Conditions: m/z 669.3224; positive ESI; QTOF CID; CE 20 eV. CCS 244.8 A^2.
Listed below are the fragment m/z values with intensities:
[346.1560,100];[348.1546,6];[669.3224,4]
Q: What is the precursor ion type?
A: [2M+Na]+
Q: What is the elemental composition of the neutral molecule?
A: C16H25N3O2S
